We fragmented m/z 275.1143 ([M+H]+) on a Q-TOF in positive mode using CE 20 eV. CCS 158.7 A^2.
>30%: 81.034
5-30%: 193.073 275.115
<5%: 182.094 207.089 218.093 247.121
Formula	C13H14N4O3
Smiles	CN(Cc1ccoc1)c1c(C#N)c(=O)n(C)c(=O)n1C
